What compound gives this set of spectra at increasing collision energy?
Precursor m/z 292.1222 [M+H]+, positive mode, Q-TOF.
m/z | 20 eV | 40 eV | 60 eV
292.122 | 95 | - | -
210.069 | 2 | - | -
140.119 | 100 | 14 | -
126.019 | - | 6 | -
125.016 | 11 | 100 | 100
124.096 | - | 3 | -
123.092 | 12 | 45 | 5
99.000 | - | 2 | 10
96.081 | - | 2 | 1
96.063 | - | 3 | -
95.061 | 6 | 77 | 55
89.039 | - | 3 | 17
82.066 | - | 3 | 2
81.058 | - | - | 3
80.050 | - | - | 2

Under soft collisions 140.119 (C7H14N3+) leads; under hard collisions 125.016 (C7H6Cl+) leads.
fragments	140.119 C7H14N3+, 125.016 C7H6Cl+, 123.092 C7H11N2+, 95.061 C5H7N2+, 89.039 C7H5+
formula	C15H18ClN3O
smiles	Cn1cc(CCCNC(=O)Cc2ccc(Cl)cc2)cn1
